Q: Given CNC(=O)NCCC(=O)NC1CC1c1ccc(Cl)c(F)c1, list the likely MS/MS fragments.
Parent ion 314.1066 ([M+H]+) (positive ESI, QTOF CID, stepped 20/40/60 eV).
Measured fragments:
87.056 2 C3H7N2O+
98.024 2 C4H4NO2+
129.066 18 C5H9N2O2+
133.045 38 C9H6F+
134.053 76 C9H7F+
143.006 30 C7H5ClF+
151.079 4 C9H10FN+
169.022 67 C9H7ClF+
186.048 100 C9H10ClFN+
210.048 3 C11H10ClFN+
228.059 6 C11H12ClFNO+
239.075 2 C12H13ClFN2+
240.060 7 C12H12ClFNO+
257.085 85 C12H15ClFN2O+
283.064 12 C13H13ClFN2O2+
CCS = 180.3
